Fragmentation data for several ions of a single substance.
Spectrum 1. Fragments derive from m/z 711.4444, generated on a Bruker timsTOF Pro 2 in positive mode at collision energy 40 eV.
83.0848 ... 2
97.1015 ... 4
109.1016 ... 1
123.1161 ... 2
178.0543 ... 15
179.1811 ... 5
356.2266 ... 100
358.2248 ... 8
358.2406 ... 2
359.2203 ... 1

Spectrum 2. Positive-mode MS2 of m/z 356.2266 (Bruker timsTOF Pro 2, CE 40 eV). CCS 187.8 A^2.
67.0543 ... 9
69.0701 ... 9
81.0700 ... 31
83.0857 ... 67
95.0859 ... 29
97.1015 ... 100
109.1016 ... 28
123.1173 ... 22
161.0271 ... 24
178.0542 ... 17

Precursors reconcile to 355.2186 from 711.4444 as [2M+H]+, 355.2193 from 356.2266 as [M+H]+.
FORMULA: C19H33NO3S
FRAGMENTS: from the [2M+H]+ precursor, 356.2266 C19H34NO3S+, 179.1811 C13H23+, 178.0543 C6H12NO3S+, 97.1015 C7H13+
NAME: N-({[1,1'-bi(cyclohexane)]-1-yl}methyl)-1,1-dioxo-1lambda6-thiane-2-carboxamide
SMILES: O=C(NCC1(C2CCCCC2)CCCCC1)C1CCCCS1(=O)=O
